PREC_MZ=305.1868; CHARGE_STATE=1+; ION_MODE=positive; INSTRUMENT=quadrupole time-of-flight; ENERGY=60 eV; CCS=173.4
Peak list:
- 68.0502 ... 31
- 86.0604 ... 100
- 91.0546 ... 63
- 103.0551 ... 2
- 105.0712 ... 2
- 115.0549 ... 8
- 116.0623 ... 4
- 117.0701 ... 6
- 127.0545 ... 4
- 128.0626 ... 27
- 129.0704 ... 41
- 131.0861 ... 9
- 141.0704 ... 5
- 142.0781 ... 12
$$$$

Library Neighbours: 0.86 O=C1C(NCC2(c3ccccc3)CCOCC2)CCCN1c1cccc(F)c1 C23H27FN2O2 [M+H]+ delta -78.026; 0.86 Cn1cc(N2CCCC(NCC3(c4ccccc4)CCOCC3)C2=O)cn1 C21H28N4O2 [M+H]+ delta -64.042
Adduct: [M+H]+
Formula: C17H24N2O3
Smiles: O=C(NCC1(c2ccccc2)CCOCC1)C1CC(O)CN1
